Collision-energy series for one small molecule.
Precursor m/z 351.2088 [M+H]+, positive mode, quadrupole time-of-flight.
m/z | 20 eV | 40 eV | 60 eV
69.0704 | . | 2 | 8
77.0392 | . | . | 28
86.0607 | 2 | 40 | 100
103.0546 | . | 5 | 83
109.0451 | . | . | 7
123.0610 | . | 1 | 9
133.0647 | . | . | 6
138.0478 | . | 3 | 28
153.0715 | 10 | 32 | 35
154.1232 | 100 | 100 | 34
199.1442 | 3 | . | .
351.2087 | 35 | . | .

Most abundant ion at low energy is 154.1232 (C9H16NO+); at high energy it is 86.0607 (C4H8NO+).
{"fragments": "154.1232 C9H16NO+; 153.0715 C9H10FO+; 138.0478 C8H7FO+; 103.0546 C8H7+; 86.0607 C4H8NO+", "formula": "C19H27FN2O3", "smiles": "COc1cccc(F)c1C(C)NC(=O)C1COCCN1CC1CCC1"}
